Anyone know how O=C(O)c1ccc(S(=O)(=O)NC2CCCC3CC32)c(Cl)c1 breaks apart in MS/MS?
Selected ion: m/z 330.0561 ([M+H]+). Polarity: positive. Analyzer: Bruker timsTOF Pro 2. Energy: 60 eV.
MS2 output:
• [99.001,100.0]
• [111.000,27.8]
• [157.942,22.4]
Collision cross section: 171.4
